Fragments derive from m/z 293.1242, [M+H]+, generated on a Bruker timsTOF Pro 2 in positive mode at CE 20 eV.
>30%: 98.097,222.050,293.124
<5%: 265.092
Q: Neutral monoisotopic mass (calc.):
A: 292.1158
Q: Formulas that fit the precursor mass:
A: C12H20O8 (+3.8 ppm), C14H17FN4S (+3.9 ppm), C13H19ClF2N2O (+5.2 ppm), C11H13FN8O (-9.3 ppm); 26 CHNOPSFCl formulas within 10 ppm
Q: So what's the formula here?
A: C14H17FN4S
Q: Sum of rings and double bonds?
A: 8
Q: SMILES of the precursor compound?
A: Fc1ccccc1-c1nnc(SCCN2CCCC2)[nH]1
